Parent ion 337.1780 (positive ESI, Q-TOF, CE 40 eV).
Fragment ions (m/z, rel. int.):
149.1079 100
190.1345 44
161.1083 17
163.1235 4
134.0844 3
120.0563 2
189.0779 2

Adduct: [M+H]+
Formula: C18H20N6O
Smiles: Cn1c(C2CC2)nc2c1CCN(Cc1nc(-c3ccccn3)no1)C2
